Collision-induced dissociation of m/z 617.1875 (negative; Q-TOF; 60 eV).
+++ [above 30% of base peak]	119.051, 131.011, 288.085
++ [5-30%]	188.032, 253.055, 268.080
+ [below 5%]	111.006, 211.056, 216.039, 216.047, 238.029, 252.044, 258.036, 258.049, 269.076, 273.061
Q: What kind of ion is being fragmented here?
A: [2M-H]-
Q: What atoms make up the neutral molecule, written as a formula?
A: C16H14F3NO2
Q: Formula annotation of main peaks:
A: 253.055 C15H8FNO2-; 131.011 C6H2F3-; 119.051 C8H7O-
Q: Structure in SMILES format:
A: CC(c1cccc(O)c1)N(C)C(=O)c1ccc(F)c(F)c1F
